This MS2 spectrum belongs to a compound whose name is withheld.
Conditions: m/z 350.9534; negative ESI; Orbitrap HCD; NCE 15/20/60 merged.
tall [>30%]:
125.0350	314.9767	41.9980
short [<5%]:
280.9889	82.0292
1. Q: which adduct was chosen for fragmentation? [M+Cl]-
2. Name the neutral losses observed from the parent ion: ClH (hydrogen chloride) to 314.9767
3. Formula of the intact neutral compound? C12H10Cl2N2O2S
4. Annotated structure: O=c1cc(CSCc2ccc(Cl)c(Cl)c2)[nH]c(=O)[nH]1
5. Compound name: 6-{[(3,4-dichlorobenzyl)sulfanyl]methyl}-2,4(1H,3H)-pyrimidinedione
